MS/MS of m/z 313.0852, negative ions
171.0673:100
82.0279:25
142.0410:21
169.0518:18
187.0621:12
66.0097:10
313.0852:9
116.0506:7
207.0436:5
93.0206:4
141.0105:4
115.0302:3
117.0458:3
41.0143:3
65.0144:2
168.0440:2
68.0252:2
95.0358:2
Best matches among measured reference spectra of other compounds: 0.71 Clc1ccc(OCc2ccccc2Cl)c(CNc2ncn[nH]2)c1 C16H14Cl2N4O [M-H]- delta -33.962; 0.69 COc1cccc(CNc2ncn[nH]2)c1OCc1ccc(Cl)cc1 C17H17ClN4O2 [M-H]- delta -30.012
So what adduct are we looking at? [M-H]-
Candidate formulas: C16H23ClS2 (-1.6 ppm), C17H10N6O (+2.8 ppm), C16H15ClN4O (-3.1 ppm), C9H11F5N6O (+3.3 ppm), C17H18N2S2 (+4.3 ppm); 32 CHNOPSFCl formulas within 5 ppm
Molecular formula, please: C16H15ClN4O
Fragment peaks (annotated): 187.0621 C9H7N4O-, 171.0673 C9H7N4-, 169.0518 C9H5N4-, 82.0279 C2H2N4-, 66.0097 C2N3-
Proposed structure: Clc1cccc(COc2ccccc2CNc2ncn[nH]2)c1
Instrument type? Orbitrap ID-X, MSn scans merged into one pseudo-MS2
Collision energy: merged NCE 20/30/40/60
